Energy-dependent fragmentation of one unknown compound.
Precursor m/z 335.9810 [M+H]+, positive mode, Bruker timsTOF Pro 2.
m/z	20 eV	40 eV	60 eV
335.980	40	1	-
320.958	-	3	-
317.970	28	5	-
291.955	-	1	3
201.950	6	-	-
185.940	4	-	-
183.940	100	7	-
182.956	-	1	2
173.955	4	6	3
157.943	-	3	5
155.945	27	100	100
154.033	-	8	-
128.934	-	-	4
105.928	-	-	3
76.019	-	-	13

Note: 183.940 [C6H3BrNO+] is the top peak at low CE, replaced by 155.945 [C5H3BrN+] once the energy is high.
Major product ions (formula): 317.970 C13H9BrN3S+; 183.940 C6H3BrNO+; 155.945 C5H3BrN+; 76.019 C5H2N+. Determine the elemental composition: C13H10BrN3OS. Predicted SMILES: CCc1cc(C#N)c(NC(=O)c2ccc(Br)cn2)s1.
